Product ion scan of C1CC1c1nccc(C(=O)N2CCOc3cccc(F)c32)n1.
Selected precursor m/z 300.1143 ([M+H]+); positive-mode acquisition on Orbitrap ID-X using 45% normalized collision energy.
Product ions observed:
**s [above 30% of base peak]** 119.0601 [C7H7N2+] 120.0679 [C7H8N2+]
**m [5-30%]** 92.0492 96.0805 152.0577 153.0583 [C8H8FNO+] 155.0004
**w [below 5%]** 68.0492 110.0596 121.0758 [C7H9N2+]
